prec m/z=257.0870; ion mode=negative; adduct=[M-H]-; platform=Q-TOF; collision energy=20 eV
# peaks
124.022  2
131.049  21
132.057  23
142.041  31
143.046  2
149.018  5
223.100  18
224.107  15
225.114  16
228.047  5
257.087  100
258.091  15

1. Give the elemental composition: C13H14N4S
2. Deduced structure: CCc1nc(CNc2nc3ccccc3[nH]2)cs1
